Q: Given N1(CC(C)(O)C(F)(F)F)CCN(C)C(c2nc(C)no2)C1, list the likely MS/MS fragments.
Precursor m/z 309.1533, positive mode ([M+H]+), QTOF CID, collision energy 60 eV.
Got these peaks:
98.0842	100
182.0790	69
79.0353	42
97.0763	38
70.0653	35
83.0605	27
127.0371	17
107.0306	10
152.0689	9
91.0358	6
154.0487	5
111.0918	4
